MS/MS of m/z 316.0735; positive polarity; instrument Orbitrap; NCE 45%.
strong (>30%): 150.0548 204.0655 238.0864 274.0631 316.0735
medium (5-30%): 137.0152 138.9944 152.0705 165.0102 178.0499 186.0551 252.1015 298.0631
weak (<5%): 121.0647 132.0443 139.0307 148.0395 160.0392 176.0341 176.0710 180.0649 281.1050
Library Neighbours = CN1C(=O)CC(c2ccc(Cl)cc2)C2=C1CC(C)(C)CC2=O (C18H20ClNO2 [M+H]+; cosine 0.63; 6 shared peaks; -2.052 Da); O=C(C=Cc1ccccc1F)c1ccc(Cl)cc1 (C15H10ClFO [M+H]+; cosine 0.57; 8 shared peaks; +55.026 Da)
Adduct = [M+H]+
Candidate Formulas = C17H14ClNO3 (0.0 ppm), C15H16ClF2NS (+0.7 ppm), C7H12ClF2N7O3 (+1.3 ppm), C14H15ClFNO4 (-3.6 ppm); 33 CHNOPSFCl formulas within 5 ppm
Formula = C17H14ClNO3
Fragments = 274.0631 C15H13ClNO2+; 238.0864 C15H12NO2+; 204.0655 C11H10NO3+
Smiles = C1(c2ccccc2Cl)CC(=O)Nc2cc3c(cc21)OCCO3
